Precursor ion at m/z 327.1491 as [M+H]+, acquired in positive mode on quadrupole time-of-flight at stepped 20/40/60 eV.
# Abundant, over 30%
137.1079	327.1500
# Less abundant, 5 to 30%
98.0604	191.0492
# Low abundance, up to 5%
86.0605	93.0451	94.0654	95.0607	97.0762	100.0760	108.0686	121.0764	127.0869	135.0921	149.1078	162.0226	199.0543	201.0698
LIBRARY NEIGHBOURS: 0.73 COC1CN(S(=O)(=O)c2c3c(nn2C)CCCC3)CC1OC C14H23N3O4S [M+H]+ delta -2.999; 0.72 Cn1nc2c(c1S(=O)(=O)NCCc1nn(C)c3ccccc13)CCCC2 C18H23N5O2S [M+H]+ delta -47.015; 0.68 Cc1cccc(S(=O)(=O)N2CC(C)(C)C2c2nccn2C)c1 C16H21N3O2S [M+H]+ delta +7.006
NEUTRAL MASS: 326.1413
FORMULA: C14H22N4O3S
FRAGMENTS: 199.0543 C8H11N2O2S+, 137.1079 C8H13N2+, 135.0921 C8H11N2+, 98.0604 C5H8NO+, 95.0607 C5H7N2+, 94.0654 C6H8N+, 93.0451 C5H5N2+, 86.0605 C4H8NO+
GROUPS: secondary amine; sulfonamide; morpholine; pyrrolidine; pyrazole
SMILES: Cn1nc2c(c1S(=O)(=O)N1CCOC3CNCC31)CCCC2
NAME: rac-3-[(4aR,7aS)-octahydropyrrolo[3,4-b][1,4]oxazine-4-sulfonyl]-2-methyl-4,5,6,7-tetrahydro-2H-indazole
